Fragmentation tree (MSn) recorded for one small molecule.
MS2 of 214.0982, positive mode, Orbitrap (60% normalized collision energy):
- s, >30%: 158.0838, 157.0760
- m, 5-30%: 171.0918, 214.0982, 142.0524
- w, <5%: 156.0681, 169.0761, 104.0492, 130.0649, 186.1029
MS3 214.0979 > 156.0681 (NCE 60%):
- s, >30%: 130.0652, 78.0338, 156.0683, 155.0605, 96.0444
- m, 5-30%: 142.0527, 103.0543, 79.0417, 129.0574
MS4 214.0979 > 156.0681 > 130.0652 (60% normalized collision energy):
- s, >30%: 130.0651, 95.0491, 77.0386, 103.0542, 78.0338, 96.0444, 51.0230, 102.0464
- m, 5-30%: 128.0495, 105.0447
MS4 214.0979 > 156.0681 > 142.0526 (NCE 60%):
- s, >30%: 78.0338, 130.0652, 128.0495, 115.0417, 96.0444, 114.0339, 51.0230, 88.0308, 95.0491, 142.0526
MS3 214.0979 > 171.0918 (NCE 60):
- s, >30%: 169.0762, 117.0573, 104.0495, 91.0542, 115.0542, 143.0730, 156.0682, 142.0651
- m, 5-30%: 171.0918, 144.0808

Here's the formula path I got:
C12H12N3O+ -(C2H4NO)-> C10H8N2+ -(CN)-> C9H8N+
C12H12N3O+ -(C2H4NO)-> C10H8N2+ -(CH2)-> C9H6N2+
C12H12N3O+ -(CHNO)-> C11H11N2+
By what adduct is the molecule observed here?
[M+H]+
Neutral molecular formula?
C12H11N3O
In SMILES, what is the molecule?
O=C1NCCc2[nH]c(-c3ccncc3)cc21
